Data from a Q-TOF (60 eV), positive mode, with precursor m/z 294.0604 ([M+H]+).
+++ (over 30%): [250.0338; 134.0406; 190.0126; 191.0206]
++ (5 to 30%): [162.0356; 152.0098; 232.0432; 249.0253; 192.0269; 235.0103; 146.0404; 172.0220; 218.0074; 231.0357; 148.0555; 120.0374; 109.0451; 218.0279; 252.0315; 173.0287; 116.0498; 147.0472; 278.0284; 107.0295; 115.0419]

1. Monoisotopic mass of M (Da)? 293.0522
2. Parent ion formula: C14H13FNO3S+
3. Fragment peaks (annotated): 250.0338 C12H9FNO2S+; 249.0253 C12H8FNO2S+; 232.0432 C12H10NO2S+; 191.0206 C10H6FNS+; 190.0126 C10H5FNS+
4. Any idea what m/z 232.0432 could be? C12H10NO2S+
5. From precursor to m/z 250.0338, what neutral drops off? C2H4O
6. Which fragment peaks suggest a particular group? 109.0451 = fluorobenzyl
7. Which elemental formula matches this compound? C14H12FNO3S
8. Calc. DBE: 9
9. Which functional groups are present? ester; methoxy; benzene ring; thiazole; aryl fluoride
10. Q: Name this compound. methyl 2-[2-(3-fluoro-4-methoxyphenyl)ethenyl]-1,3-thiazole-5-carboxylate
11. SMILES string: COC(=O)c1cnc(C=Cc2ccc(OC)c(F)c2)s1
